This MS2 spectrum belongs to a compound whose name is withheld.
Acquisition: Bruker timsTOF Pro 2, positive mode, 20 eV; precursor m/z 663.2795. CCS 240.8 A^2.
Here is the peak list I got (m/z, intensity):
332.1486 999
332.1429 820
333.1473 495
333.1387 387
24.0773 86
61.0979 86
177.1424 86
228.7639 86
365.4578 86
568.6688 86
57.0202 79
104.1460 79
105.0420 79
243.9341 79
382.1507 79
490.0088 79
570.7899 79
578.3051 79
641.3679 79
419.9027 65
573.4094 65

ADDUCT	[2M+H]+
FORMULA	C17H21N3O2S
GROUPS	aniline nitrogen, sulfonamide, benzene ring, imidazole
SMILES	c1c(S(=O)(=O)N2CC3(CC3)c3ccccc32)ncn1C(C)CC
NAME	1'-{[1-(butan-2-yl)-1H-imidazol-4-yl]sulfonyl}-1',2'-dihydrospiro[cyclopropane-1,3'-indole]
